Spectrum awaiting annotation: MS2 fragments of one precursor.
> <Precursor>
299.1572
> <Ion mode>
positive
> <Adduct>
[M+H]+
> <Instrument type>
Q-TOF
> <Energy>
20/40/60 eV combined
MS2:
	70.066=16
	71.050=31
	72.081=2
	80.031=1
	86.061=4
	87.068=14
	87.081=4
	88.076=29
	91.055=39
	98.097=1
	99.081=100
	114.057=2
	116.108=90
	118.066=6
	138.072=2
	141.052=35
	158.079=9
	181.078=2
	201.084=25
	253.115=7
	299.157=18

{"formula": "C15H20F2N2O2", "smiles": "CCOC1(C)CC1NC(=O)NC(c1ccccc1)C(F)F"}
